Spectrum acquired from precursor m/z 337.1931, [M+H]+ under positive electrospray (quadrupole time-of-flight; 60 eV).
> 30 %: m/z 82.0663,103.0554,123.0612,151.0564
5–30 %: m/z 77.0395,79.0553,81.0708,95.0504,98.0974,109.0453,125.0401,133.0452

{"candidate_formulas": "C18H25FN2O3 (+2.7 ppm), C15H30Cl2N4 (+3.2 ppm), C10H24N8O5 (-3.4 ppm), C18H25F5 (-5.4 ppm), C15H29FN2O3S (-7.3 ppm); 33 CHNOPSFCl formulas within 10 ppm", "formula": "C18H25FN2O3", "fragments": "151.0564 C9H8FO+; 133.0452 C9H6F+; 125.0401 C7H6FO+; 123.0612 C8H8F+; 109.0453 C7H6F+; 98.0974 C6H12N+; 82.0663 C5H8N+; 81.0708 C6H9+", "diagnostic_ions": "109.0453 = fluorobenzyl", "rdbe": "7", "smiles": "CCOC1(C)CCN(C(=O)NC2COc3ccc(F)cc3C2)CC1", "name": "4-ethoxy-N-(6-fluoro-3,4-dihydro-2H-1-benzopyran-3-yl)-4-methylpiperidine-1-carboxamide"}
